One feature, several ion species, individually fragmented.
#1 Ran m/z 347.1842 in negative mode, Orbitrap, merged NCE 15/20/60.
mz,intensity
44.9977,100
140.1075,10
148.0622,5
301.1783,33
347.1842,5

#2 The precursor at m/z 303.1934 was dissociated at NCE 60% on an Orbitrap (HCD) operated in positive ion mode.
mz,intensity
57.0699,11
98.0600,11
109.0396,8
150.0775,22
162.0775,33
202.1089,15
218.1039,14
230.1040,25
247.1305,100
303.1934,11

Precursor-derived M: 302.1860 from 347.1842 as [M+HCOO]-; 302.1861 from 303.1934 as [M+H]+.
From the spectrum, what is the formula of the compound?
C15H22N6O
What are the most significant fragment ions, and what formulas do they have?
from the [M+HCOO]- precursor, 301.1783 C15H21N6O-, 148.0622 C6H6N5-, 140.1075 C8H14NO-
Structure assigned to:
N-tert-butyl-1-{5-methyl-[1,2,4]triazolo[1,5-a]pyrimidin-7-yl}pyrrolidine-3-carboxamide
Give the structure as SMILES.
Cc1cc(N2CCC(C(=O)NC(C)(C)C)C2)n2ncnc2n1
